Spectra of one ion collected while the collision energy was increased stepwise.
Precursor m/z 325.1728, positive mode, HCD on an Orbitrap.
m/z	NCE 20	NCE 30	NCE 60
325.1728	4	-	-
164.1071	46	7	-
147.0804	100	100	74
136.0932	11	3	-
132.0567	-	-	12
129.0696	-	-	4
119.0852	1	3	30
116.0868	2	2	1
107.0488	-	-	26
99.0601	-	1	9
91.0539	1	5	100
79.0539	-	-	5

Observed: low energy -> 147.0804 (C10H11O+) base peak; high energy -> 91.0539 (C7H7+) base peak.
Adduct	[M+H]+
Fragments	164.1071 C10H14NO+; 147.0804 C10H11O+; 136.0932 C6H12F2N+; 132.0567 C9H8O+; 119.0852 C9H11+; 107.0488 C7H7O+; 91.0539 C7H7+
Formula	C17H22F2N2O2
Smiles	O=C(NCC1CCOc2ccccc21)NC1CCC(F)(F)CC1
